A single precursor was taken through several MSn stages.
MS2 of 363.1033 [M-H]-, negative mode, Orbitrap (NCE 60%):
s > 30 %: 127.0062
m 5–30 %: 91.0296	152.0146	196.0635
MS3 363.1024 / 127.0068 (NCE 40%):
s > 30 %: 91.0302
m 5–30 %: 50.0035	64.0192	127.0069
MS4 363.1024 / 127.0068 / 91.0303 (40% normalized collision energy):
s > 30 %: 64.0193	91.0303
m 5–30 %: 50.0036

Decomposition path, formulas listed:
C17H17ClFN4O2-, minus C12H13FN2O2 gives C5H4ClN2-, minus ClH gives C5H3N2-
Proposed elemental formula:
C17H18ClFN4O2
Any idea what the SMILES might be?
COc1ccc(NC(=O)N2CCN(c3ccncc3Cl)CC2)cc1F
